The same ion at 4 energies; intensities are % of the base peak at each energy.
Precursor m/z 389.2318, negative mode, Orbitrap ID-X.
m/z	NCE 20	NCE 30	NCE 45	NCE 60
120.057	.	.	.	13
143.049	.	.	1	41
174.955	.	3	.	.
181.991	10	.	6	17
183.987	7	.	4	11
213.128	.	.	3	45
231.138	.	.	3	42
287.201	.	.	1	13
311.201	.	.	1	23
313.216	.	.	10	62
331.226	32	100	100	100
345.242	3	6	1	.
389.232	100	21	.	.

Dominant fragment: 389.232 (C23H33O5-) at low energy, 331.226 (C21H31O3-) at high energy.
Precursor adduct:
[M-H]-
Major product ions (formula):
331.226 C21H31O3-; 313.216 C21H29O2-; 311.201 C21H27O2-; 287.201 C19H27O2-; 231.138 C15H19O2-; 213.128 C15H17O-; 143.049 C10H7O-; 120.057 C8H8O-
Formula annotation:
C23H34O5
Inferred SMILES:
CCCCCC(O)CCC1C(O)CC2Cc3c(cccc3OCC(=O)O)CC21
Substance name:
Treprostinil
